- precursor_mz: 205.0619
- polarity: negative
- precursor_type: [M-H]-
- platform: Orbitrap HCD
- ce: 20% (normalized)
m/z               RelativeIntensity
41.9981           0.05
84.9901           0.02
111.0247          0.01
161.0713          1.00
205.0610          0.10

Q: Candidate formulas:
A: C10H10N2O3 (+0.2 ppm), C8H12F2N2S (+1.2 ppm), C5H11ClN6O (+4.3 ppm)
Q: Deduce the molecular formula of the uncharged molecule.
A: C10H10N2O3
Q: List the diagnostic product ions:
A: 41.9981 = cyanate
Q: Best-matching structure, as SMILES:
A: CC1(C(=O)O)CC(=O)N=C2C=CC=CN21
